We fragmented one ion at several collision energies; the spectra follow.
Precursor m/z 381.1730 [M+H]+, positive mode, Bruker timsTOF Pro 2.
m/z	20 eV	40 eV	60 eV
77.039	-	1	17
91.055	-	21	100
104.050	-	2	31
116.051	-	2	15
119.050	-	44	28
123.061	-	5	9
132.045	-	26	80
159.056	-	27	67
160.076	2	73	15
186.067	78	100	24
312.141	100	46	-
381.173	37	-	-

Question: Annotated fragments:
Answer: 312.141 C19H19FNO2+; 186.067 C10H8N3O+; 160.076 C10H10NO+; 119.050 C8H7O+
Question: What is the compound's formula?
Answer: C21H21FN4O2
Question: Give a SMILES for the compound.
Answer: Cc1cc(C2CN(C(=O)c3ccccc3Cn3cncn3)CCO2)ccc1F
